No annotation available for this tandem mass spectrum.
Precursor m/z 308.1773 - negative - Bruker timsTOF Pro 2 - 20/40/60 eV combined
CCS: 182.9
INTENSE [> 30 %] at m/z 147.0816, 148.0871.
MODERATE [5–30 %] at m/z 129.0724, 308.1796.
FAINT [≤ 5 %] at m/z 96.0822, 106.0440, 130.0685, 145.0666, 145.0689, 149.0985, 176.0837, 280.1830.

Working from [M-H]-: M = 308.1773 + 1.0073 = 309.1846 Da.
10 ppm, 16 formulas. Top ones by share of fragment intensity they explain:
C19H23N3O +1.5 ppm, 55%
C16H24FN3O2 -2.2 ppm, 55%
C9H21F2N9O +2.8 ppm, 54%
C17H28NO2P -3.8 ppm, 53%
Tied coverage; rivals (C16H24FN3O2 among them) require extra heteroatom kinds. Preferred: C19H23N3O, +1.5 ppm, RDBE 10.
Interpreting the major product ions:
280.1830 C18H22N3-, loss of carbon monoxide (CO)
147.0816 C10H11O-, loss of C9H11N3
130.0685 C9H8N-, loss of C10H14N2O
129.0724 C10H9-, loss of C9H13N3O
106.0440 C5H4N3-, loss of C14H18O
For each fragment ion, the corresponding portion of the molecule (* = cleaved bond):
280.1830 *CC(C*)(CNc1cc(C)nc(C2CC2)n1)c1ccccc1
147.0816 *C1(c2ccccc2)CC(O)C1
129.0724 *C1CC(*)(c2ccccc2)C1
106.0440 *Nc1cc(C)nc(*)n1
We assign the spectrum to (1s,3s)-3-{[(2-cyclopropyl-6-methylpyrimidin-4-yl)amino]methyl}-3-phenylcyclobutan-1-ol, formula C19H23N3O, SMILES Cc1cc(NCC2(c3ccccc3)CC(O)C2)nc(C2CC2)n1.
